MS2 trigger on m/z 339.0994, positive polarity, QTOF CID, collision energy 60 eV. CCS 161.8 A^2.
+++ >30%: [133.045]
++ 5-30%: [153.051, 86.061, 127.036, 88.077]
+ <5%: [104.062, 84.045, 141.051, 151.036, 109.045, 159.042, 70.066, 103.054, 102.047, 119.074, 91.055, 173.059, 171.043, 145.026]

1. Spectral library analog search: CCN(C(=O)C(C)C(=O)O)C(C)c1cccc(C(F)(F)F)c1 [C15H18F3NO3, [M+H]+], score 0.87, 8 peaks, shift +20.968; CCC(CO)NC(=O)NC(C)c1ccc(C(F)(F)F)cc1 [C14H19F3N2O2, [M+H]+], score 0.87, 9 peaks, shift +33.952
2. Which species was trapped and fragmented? [M+H]+
3. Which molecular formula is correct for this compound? C13H17F3N2O3S
4. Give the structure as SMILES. O=S(=O)(NCCc1ccc(C(F)(F)F)cc1)N1CCOCC1
